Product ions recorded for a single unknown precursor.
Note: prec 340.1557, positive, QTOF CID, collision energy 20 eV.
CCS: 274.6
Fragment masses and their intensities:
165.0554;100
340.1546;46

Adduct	[M+H]+
Neutral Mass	339.1471
Fragments	165.0554 C9H9O3+
Formula	C20H21NO4
Rdbe	11
Smiles	COc1cccc(C(=O)N2CCC3(C2)OCc2ccccc23)c1OC
